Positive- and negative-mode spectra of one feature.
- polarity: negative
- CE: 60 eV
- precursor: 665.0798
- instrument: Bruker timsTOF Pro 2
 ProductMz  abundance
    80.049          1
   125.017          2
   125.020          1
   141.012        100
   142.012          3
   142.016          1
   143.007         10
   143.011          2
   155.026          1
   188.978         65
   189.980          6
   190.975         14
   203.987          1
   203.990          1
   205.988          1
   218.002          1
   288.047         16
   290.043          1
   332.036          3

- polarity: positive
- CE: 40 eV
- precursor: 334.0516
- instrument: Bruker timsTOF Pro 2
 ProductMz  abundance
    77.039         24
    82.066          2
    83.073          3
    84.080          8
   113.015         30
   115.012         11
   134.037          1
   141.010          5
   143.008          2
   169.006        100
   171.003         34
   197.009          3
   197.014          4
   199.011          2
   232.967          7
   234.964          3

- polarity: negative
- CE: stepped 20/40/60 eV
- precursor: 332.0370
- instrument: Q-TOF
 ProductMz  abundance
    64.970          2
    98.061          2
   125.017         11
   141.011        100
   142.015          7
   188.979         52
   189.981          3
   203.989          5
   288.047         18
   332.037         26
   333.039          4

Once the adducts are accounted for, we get 333.0435 from 665.0798 as [2M-H]-; 333.0443 from 334.0516 as [M+H]+; 333.0443 from 332.0370 as [M-H]-.
Provide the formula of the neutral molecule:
C13H16ClNO5S
Key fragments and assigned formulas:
from the [M-H]- precursor, 288.047 C12H15ClNO3S-; 203.989 C7H7ClNO2S-; 188.979 C7H6ClO2S-; 141.011 C7H6ClO-; 125.017 C7H6Cl-
Best-matching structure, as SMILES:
Cc1c(Cl)cc(S(=O)(=O)N2CCCC(O)C2)cc1C(=O)O
